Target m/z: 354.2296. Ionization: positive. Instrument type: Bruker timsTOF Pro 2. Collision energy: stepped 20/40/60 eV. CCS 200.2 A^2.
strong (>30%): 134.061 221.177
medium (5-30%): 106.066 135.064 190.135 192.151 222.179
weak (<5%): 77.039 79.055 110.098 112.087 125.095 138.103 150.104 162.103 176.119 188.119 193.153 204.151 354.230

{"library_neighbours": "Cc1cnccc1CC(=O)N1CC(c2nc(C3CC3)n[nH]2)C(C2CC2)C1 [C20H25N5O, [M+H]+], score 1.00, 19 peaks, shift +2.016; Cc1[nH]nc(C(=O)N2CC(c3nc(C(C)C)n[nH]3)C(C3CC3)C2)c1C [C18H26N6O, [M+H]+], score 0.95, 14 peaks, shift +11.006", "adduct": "[M+H]+", "neutral_mass": "353.2216", "candidate_formulas": "C17H36FNOS2 (+0.3 ppm), C20H27N5O (+2.2 ppm), C16H35NO5S (-3.6 ppm); 22 CHNOPSFCl formulas within 10 ppm", "formula": "C20H27N5O", "groups": "amide, pyridine, pyrrolidine", "smiles": "Cc1cnccc1CC(=O)N1CC(c2nc(C(C)C)n[nH]2)C(C2CC2)C1"}
